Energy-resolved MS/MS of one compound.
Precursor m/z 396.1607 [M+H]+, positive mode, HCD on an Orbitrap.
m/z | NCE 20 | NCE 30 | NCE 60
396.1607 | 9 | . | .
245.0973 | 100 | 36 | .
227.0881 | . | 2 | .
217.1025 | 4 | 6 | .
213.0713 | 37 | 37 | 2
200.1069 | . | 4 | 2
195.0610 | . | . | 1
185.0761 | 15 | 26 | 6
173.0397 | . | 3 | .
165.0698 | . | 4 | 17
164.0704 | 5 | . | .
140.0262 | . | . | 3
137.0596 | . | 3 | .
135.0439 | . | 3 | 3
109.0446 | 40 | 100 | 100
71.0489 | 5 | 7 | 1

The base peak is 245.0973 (C15H14FO2+) when the collision energy is low and 109.0446 (C7H6F+) when it is high.
fragments	245.0973 C15H14FO2+; 213.0713 C14H10FO+; 185.0761 C13H10F+; 165.0698 C13H9+; 109.0446 C7H6F+
formula	C23H22FNO4
smiles	COc1cccc(CNCc2ccc(C(=O)O)cc2)c1OCc1ccccc1F
name	4-[({2-[(2-fluorobenzyl)oxy]-3-methoxybenzyl}amino)methyl]benzoic acid
